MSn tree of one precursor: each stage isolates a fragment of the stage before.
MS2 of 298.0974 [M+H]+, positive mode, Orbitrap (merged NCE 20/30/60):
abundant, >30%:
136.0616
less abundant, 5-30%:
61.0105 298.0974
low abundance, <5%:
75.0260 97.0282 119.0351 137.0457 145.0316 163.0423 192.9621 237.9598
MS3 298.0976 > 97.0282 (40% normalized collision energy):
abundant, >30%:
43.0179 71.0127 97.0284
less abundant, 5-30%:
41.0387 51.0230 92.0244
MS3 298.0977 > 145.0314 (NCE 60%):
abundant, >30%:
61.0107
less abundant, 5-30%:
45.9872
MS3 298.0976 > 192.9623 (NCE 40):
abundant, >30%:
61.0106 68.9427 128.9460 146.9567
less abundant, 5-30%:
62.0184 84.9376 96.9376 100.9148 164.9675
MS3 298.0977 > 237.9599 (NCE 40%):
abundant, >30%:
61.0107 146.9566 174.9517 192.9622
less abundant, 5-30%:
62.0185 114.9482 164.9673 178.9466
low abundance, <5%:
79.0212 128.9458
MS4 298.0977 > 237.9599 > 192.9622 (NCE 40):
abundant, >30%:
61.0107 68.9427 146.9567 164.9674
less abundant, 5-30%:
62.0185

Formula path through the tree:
C11H16N5O3S+ -(C6H11N5OS)-> C5H5O2+
C11H16N5O3S+ -(C5H7N5O)-> C6H9O2S+
Q: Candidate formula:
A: C11H15N5O3S
Q: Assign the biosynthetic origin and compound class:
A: Carbohydrates / Nucleosides / Purine nucleos(t)ides
Q: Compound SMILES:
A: CSCC1OC(n2cnc3c(N)ncnc32)C(O)C1O
Q: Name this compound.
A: 2-(6-aminopurin-9-yl)-5-(methylsulfanylmethyl)oxolane-3,4-diol
